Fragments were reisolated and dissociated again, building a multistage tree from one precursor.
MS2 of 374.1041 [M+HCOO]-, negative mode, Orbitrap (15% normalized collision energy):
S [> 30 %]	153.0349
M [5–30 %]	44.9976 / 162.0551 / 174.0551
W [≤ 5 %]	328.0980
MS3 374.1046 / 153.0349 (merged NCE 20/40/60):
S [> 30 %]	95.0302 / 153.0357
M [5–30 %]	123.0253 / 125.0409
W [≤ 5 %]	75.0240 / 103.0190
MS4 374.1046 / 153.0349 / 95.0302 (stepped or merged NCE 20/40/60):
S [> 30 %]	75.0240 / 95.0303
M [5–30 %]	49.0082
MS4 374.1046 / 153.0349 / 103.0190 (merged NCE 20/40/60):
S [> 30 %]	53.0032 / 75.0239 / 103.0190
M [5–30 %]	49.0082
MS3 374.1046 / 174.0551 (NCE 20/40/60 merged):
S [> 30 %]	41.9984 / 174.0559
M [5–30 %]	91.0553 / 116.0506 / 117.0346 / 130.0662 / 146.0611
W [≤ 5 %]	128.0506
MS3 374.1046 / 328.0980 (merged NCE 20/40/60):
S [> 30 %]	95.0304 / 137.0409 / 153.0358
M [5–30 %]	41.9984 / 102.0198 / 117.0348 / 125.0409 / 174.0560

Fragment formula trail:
C19H17FNO6-, minus C9H9FO4 gives C10H8NO2-
C19H17FNO6-, minus CH2O2 gives C18H15FNO4-
So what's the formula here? C18H16FNO4
Best-matching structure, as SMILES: O=C(Cc1ccccc1)NCC(=O)OCC(=O)c1ccc(F)cc1
Name: 2-(4-fluorophenyl)-2-oxoethyl [(phenylacetyl)amino]acetate
